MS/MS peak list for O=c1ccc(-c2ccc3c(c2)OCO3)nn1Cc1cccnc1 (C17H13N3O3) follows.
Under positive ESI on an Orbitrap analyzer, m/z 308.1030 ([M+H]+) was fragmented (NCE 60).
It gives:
strong (>30%): 65.038 80.013 92.049 110.060
medium (5-30%): 93.057 107.060 144.044 159.044 172.039 174.055 202.050 216.053
weak (<5%): 116.049 122.036 147.044 188.058
